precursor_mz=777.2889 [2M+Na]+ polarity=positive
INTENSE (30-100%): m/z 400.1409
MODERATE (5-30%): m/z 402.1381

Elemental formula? C19H24ClN3O3. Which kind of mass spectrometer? Bruker timsTOF Pro 2. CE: stepped 20/40/60 eV. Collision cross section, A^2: 259.6.
